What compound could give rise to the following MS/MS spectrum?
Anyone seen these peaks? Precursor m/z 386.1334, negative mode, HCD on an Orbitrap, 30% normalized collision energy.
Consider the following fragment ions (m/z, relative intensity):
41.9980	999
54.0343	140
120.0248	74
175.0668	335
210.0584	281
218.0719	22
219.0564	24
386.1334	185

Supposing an [M-H]- ion, M works out to 386.1334 + 1.0073 = 387.1407 Da.
formula_candidates=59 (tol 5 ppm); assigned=C20H22FN3O2S; error=-2.6 ppm; rdbe=11
Explained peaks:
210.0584 C10H12NO2S-, loss of C10H9FN2
54.0343 C3H4N-, loss of C17H17FN2O2S
41.9980 CNO-, loss of C19H21FN2OS; cyanate
Pieces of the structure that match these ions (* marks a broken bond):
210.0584 *C(=O)NCCC(CCO)c1cccs1
Confirmed: Cn1nc(-c2ccc(F)cc2)cc1C(=O)NCCC(CCO)c1cccs1 (C20H22FN3O2S).
